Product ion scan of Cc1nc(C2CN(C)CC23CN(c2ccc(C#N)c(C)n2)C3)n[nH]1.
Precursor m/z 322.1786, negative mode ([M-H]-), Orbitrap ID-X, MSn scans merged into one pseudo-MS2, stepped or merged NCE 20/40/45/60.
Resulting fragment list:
mz 40.019 intensity 104 [C2H2N-], mz 50.003 intensity 534, mz 65.014 intensity 33 [C3HN2-], mz 91.030 intensity 383 [C5H3N2-], mz 108.057 intensity 169 [C5H6N3-], mz 116.026 intensity 30 [C6H2N3-], mz 132.057 intensity 1000 [C7H6N3-], mz 150.104 intensity 78 [C8H12N3-], mz 177.114 intensity 180 [C9H13N4-], mz 322.178 intensity 673 [C17H20N7-]
